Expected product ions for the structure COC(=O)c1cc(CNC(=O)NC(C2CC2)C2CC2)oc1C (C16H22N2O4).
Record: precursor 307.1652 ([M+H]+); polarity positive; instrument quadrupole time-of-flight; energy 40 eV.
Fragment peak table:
<pre>
moz = 67.0550 | rel_int = 27 | ion = C5H7+
moz = 80.0622 | rel_int = 22 | ion = C6H8+
moz = 93.0344 | rel_int = 47 | ion = C6H5O+
moz = 93.0698 | rel_int = 85 | ion = C7H9+
moz = 95.0860 | rel_int = 406 | ion = C7H11+
moz = 112.1124 | rel_int = 100 | ion = C7H14N+
moz = 121.0288 | rel_int = 1000 | ion = C7H5O2+
moz = 153.0554 | rel_int = 310 | ion = C8H9O3+
</pre>
